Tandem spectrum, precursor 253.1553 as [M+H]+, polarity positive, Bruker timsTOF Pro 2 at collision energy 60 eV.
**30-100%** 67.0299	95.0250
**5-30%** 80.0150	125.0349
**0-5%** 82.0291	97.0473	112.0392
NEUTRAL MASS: 252.1474
PRECURSOR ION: C13H21N2O3+
FRAGMENTS: 125.0349 C5H5N2O2+; 112.0392 C5H6NO2+; 95.0250 C4H3N2O+; 82.0291 C4H4NO+; 80.0150 C4H2NO+; 67.0299 C3H3N2+
FORMULA: C13H20N2O3
RDBE: 5
GROUPS: amide; methoxy
SMILES: COCc1nocc1C(=O)NC1CCC(C)CC1
